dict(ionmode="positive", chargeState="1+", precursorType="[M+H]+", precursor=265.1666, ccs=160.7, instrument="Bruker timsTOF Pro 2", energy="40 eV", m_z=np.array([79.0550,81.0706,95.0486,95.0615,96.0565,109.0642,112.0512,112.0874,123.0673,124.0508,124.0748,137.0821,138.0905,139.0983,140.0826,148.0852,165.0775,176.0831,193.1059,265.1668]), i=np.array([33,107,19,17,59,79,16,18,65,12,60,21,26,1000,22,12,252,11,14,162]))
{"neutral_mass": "264.1586", "precursor_ion": "C13H21N4O2+", "fragments": "165.0775 C7H9N4O+; 139.0983 C6H11N4+; 81.0706 C6H9+", "formula": "C13H20N4O2", "smiles": "CN(C)c1ncncc1NC(=O)C1CCCOCC1"}
